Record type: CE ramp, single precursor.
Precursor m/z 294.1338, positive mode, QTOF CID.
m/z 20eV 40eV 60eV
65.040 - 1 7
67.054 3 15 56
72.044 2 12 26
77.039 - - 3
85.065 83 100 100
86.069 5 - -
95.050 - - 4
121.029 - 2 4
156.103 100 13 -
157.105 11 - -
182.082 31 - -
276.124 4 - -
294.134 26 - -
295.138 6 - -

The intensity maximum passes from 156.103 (C8H14NO2+) at low energy to 85.065 (C5H9O+) at high energy.
1. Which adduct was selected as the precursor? [M+H]+
2. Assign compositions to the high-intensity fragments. 182.082 C9H12NO3+; 156.103 C8H14NO2+; 85.065 C5H9O+; 72.044 C3H6NO+; 67.054 C5H7+
3. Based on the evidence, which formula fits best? C15H19NO5
4. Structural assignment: O=C(O)c1ccc(OCCNC(=O)C2CCCCO2)cc1
